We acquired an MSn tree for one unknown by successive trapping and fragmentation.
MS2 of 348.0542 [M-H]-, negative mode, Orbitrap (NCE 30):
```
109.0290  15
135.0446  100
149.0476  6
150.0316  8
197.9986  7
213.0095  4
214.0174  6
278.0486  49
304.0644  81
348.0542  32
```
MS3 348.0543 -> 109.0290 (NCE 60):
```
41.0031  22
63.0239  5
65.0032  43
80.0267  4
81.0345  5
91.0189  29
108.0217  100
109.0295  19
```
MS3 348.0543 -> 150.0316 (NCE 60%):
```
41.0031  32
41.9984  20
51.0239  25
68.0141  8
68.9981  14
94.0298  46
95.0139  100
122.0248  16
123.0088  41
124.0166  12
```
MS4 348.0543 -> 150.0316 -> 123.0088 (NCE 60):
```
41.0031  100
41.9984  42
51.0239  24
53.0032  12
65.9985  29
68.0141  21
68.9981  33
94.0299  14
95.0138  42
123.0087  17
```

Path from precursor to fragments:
C16H14NO6S- -(C10H9NO4S)-> C6H5O2-
formula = C16H15NO6S
smiles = O=S(=O)(NCc1ccc(C(=O)O)cc1)c1ccc2c(c1)OCCO2
